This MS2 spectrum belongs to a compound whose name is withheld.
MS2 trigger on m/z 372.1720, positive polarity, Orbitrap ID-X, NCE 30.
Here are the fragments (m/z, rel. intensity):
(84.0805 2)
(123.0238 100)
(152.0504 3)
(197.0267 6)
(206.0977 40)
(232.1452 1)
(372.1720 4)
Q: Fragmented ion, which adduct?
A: [M+H]+
Q: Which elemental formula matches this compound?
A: C20H22FN3O3
Q: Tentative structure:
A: N1(C(=O)c2ccccc2F)CCC(NC(=O)c2onc3c2CCCC3)CC1
